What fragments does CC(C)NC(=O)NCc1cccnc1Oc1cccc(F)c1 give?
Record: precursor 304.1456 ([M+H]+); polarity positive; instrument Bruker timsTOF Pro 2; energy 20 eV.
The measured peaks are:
202.0674   100, 304.1462   35, 219.0937   14, 190.0673   8, 245.0726   7
Collision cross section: 172.9
